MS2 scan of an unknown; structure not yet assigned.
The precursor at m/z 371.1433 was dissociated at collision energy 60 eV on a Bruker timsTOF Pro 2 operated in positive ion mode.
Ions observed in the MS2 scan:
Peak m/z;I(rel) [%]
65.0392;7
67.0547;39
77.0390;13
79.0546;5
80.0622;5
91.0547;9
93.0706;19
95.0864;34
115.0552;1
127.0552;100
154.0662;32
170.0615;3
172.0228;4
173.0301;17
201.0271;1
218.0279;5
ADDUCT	[M+H]+
PRECURSOR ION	C20H23N2O3S+
FRAGMENTS	173.0301 C10H7NS+, 154.0662 C11H8N+, 127.0552 C10H7+, 95.0864 C7H11+, 93.0706 C7H9+, 91.0547 C7H7+, 77.0390 C6H5+, 67.0547 C5H7+
DIAGNOSTIC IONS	77.0390 = phenyl
FORMULA	C20H22N2O3S
SMILES	CN(C(=O)CN1c2cccc3cccc(c23)S1(=O)=O)C(C1CC1)C1CC1
